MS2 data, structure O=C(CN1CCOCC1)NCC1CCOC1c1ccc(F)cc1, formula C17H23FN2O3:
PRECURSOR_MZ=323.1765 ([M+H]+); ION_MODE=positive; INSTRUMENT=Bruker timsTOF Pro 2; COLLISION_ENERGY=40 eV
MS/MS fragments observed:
100.076 100 C5H10NO+
146.053 7 C10H7F+
161.076 5 C11H10F+
70.065 3 C4H8N+
CCS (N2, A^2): 173.6
